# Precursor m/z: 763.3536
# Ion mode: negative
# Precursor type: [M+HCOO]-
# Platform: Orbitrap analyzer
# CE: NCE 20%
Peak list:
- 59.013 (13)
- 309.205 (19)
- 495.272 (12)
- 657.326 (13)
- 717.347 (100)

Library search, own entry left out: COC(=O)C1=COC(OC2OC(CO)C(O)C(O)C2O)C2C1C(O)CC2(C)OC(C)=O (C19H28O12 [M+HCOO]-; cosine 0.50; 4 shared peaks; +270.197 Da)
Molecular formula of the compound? C38H54O13
Which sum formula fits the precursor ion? C39H55O15-
Hallmark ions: 59.013 = acetate or sugar cross-ring ion
What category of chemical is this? Lipids and lipid-like molecules > Steroids and steroid derivatives > Steroidal glycosides
Natural-product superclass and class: Terpenoids / Triterpenoids / Cucurbitane triterpenoids
Canonical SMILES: CC(=O)OC(C)(C)C=CC(=O)C(C)(O)C1C(O)CC2(C)C3CC=C4C(C=C(OC5OC(CO)C(O)C(O)C5O)C(=O)C4(C)C)C3(C)C(=O)CC12C
Which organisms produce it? Citrullus colocynthis, Citrullus lanatus
